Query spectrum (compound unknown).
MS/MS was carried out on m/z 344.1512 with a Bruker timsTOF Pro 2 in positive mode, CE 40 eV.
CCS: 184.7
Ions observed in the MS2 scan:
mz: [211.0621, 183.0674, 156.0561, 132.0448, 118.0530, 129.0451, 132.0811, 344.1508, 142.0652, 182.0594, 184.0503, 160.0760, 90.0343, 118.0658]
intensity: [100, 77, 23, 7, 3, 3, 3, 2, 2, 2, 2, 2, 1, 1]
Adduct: [M+H]+
Formula: C20H17N5O
Groups: amide, aniline nitrogen, nitrile, benzene ring, pyrazole
Smiles: N#Cc1cnn(-c2cccc(C(=O)N3CCCc4ccccc43)c2)c1N
